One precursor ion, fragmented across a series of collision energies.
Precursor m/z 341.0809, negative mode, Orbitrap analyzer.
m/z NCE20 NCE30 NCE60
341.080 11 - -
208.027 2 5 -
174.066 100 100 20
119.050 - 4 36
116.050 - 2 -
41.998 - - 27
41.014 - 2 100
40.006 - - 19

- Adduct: [M-H]-
- Molecular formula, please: C17H15ClN4O2
- What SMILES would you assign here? O=C(NCc1ccc(Cl)cc1)Nc1nnc(Cc2ccccc2)o1
